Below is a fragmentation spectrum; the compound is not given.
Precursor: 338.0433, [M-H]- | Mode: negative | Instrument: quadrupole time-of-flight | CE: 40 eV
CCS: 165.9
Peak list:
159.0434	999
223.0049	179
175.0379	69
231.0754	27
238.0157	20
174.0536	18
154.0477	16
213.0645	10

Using [M-H]-, the arithmetic 338.0433 + 1.0073 gives 339.0506 Da for M.
Formula: C11H12F3N3O4S, +1.5 ppm, RDBE 6 (one of 103 candidates at 10 ppm).
Observed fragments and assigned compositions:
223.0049 C8H6F3O2S-, loss of C3H5N3O2
159.0434 C8H6F3-, loss of C3H5N3O4S
Explained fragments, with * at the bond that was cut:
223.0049 *S(=O)(=O)c1ccc(C(F)(F)F)cc1C
159.0434 *c1ccc(C(F)(F)F)cc1C
Conclusion: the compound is Cc1cc(C(F)(F)F)ccc1S(=O)(=O)NC(C(N)=O)C(N)=O, formula C11H12F3N3O4S.
